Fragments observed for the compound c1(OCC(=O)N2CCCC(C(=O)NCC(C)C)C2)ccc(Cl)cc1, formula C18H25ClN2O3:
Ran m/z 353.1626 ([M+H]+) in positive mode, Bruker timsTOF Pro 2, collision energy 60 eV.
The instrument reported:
ABUNDANT (over 30%): 77.039	84.081	94.066	111.000	113.016	141.011 | LESS ABUNDANT (5 to 30%): 67.054	82.065	83.073	126.092	152.071
CCS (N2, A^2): 187.0
